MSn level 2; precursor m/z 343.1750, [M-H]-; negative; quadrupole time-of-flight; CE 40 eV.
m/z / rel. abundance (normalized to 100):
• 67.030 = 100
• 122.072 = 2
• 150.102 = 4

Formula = C16H23F3N4O
Precursor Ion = C16H22F3N4O-
Fragments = 150.102 C8H12N3-, 67.030 C3H3N2-
Smiles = C1CN(C(=O)NC2CCC(C(F)(F)F)CC2)CCC1n1ccnc1
